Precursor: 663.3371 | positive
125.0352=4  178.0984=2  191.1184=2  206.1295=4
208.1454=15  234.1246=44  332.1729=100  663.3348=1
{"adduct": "[2M+H]+", "neutral_mass": "331.1644", "formula": "C16H21N5O3", "precursor_ion": "C32H43N10O6+", "fragments": "332.1729 C16H22N5O3+, 234.1246 C12H16N3O2+, 208.1454 C11H18N3O+, 206.1295 C11H16N3O+, 125.0352 C5H5N2O2+", "smiles": "CCc1nnc(C23CCCC2CN(C(=O)c2c[nH]c(=O)n2C)C3)o1", "instrument": "Bruker timsTOF Pro 2", "collision_energy": "20/40/60 eV combined", "ccs": "251.1"}
